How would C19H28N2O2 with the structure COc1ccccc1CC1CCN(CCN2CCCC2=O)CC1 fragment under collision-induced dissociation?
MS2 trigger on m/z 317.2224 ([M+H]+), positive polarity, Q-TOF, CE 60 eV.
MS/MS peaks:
mz,intensity,formula
69.0341,6,C4H5O+
82.0658,3,C5H8N+
84.0812,21,C5H10N+
91.0546,5,C7H7+
110.0971,5,C7H12N+
112.0765,100,C6H10NO+
121.0654,3,C8H9O+
